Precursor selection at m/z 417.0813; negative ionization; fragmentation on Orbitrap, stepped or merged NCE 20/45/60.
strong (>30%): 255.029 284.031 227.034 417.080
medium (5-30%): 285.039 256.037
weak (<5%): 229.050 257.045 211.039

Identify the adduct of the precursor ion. [M-H]-
Precursor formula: C20H17O10-
Fragment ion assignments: 285.039 C15H9O6-, 284.031 C15H8O6-, 255.029 C14H7O5-
What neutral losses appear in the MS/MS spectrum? C5H8O4 (an anhydropentose) to 285.039
Provide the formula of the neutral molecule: C20H18O10
Based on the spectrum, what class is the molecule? Phenylpropanoids and polyketides > Flavonoids > Flavonoid glycosides
Annotated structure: O=c1c(OC2OCC(O)C(O)C2O)c(-c2ccc(O)cc2)oc2cc(O)cc(O)c12
